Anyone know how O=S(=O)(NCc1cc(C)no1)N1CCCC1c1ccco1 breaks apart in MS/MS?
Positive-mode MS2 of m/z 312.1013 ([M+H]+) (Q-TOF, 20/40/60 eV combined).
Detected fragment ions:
77.0392 = 39.8 C6H5+ / 91.0547 = 30.5 C7H7+ / 93.0704 = 23.6 C7H9+ / 103.0547 = 40.0 C8H7+ / 121.0652 = 100.0 C8H9O+ / 136.0761 = 9.2 C8H10NO+ / 175.0175 = 9.2 / 204.0442 = 11.5 C6H10N3O3S+
Collision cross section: 159.7
